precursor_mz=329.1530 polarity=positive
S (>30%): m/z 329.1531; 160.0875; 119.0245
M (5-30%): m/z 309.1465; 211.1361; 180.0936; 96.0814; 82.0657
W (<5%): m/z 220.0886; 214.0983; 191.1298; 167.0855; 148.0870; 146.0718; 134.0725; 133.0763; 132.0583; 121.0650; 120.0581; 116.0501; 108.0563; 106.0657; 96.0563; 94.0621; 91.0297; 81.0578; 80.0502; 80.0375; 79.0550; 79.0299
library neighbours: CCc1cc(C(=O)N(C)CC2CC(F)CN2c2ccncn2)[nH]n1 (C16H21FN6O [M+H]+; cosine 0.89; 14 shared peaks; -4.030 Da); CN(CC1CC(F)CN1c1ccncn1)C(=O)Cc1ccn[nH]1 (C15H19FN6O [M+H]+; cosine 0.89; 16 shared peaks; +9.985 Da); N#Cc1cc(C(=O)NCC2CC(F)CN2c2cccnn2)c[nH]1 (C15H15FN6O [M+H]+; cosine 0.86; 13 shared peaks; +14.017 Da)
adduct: [M+H]+
candidate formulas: C14H26ClFO5 (+1.4 ppm), C16H17FN6O (+2.9 ppm), C15H27ClF2OS (+5.5 ppm), C21H19F3 (+5.6 ppm), C18H26ClFS (+9.0 ppm); 49 CHNOPSFCl formulas within 10 ppm
formula: C16H17FN6O
fragments: 309.1465 C16H17N6O+; 211.1361 C10H16FN4+; 180.0936 C9H11FN3+; 160.0875 C9H10N3+; 133.0763 C8H9N2+; 119.0245 C6H3N2O+; 96.0814 C6H10N+; 82.0657 C5H8N+
smiles: CN(CC1CC(F)CN1c1ccncn1)C(=O)c1c[nH]c(C#N)c1
name: 5-cyano-N-{[(2S,4S)-4-fluoro-1-(pyrimidin-4-yl)pyrrolidin-2-yl]methyl}-N-methyl-1H-pyrrole-3-carboxamide
instrument: Bruker timsTOF Pro 2
collision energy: 20/40/60 eV combined
ccs: 182.2
